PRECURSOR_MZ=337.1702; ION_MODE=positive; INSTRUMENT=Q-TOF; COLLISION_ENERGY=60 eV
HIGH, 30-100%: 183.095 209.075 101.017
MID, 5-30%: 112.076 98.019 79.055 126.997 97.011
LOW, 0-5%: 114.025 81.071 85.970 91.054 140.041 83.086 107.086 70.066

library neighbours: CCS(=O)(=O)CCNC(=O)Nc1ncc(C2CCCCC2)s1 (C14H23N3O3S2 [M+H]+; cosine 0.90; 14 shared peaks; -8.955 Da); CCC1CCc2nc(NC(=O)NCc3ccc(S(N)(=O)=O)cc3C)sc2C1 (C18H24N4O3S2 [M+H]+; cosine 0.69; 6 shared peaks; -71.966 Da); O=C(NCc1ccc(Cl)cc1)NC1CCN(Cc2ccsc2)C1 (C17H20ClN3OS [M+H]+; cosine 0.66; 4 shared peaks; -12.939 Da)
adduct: [M+H]+
formula: C16H24N4O2S
rdbe: 7
groups: amide; urea; thiazole
smiles: C1CCCC(c2cnc(NC(=O)NC3CC(CC(N)=O)C3)s2)C1
